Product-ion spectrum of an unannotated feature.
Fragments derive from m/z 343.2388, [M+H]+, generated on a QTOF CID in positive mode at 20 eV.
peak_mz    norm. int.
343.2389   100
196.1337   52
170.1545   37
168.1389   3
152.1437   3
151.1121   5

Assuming [M+H]+, what neutral mass results? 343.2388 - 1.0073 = 342.2315 Da.
Candidates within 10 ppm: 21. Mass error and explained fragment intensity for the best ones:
C18H31FN2O3 -1.0 ppm, 100%
C21H30N2O2 +2.3 ppm, 100%
C11H28F2N8O2 +3.5 ppm, 37%
C14H27FN8O +6.8 ppm, 49%
C18H34N2O2S -7.5 ppm, 100%
Candidate C21H30N2O2 preferred (+2.3 ppm, RDBE 8); candidates such as C18H31FN2O3 achieve the same coverage only with more heteroatom kinds.
Can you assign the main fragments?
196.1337 C11H18NO2+, loss of C10H13N
170.1545 C10H20NO+, loss of C11H11NO
168.1389 C10H18NO+, loss of C11H13NO
152.1437 C10H18N+, loss of C11H13NO2
151.1121 C10H15O+, loss of C11H16N2O
Final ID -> O=C(NCC1CCc2ccccc21)N1CCCC(C2CCCCO2)C1 | C21H30N2O2
